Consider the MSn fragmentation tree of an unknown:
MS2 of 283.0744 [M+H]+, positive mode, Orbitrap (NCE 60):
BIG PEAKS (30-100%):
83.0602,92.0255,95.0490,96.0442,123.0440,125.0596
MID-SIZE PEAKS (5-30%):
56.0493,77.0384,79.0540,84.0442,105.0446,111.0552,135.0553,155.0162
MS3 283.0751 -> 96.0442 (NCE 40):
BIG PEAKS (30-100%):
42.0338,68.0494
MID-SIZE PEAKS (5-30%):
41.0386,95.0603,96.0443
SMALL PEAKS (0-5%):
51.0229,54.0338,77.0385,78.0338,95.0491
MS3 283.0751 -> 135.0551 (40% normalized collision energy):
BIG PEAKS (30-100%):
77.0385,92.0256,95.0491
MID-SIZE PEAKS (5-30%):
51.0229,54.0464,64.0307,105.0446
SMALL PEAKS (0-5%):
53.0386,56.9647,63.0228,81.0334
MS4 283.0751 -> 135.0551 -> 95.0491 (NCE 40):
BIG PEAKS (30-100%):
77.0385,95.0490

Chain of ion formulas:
C12H15N2O4S+ -(C7H9NO3S)-> C5H6NO+
Question: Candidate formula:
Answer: C12H14N2O4S
Question: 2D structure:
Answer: COc1ccc(S(=O)(=O)NCc2ocnc2C)cc1
